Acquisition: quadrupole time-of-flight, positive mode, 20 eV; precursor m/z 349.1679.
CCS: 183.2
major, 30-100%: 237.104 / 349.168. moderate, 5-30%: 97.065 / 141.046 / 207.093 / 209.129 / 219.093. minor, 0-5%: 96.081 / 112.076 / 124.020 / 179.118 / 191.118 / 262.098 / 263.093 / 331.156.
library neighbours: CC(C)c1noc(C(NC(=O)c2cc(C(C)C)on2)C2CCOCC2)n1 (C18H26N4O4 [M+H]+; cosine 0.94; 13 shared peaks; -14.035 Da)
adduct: [M+H]+
candidate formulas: C17H21FN4O3 (+2.5 ppm), C14H27F3O4S (+6.9 ppm), C19H24O6 (+9.6 ppm); 58 CHNOPSFCl formulas within 10 ppm
formula: C17H21FN4O3
fragments: 237.104 C12H14FN2O2+, 219.093 C12H12FN2O+, 209.129 C11H17N2O2+, 207.093 C11H12FN2O+, 141.046 C6H6FN2O+, 124.020 C6H3FNO+, 97.065 C6H9O+
name: 5-fluoro-N-[(oxan-4-yl)[3-(propan-2-yl)-1,2,4-oxadiazol-5-yl]methyl]pyridine-2-carboxamide
smiles: C1COCCC1C(NC(=O)c1ccc(F)cn1)c1nc(C(C)C)no1
